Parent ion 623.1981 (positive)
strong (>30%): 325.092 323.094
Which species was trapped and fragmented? [2M+Na]+. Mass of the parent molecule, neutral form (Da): 300.1041. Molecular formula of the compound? C14H18ClFN2O2. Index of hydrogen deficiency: 6. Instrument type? Bruker timsTOF Pro 2. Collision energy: 20 eV. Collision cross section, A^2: 249.7.
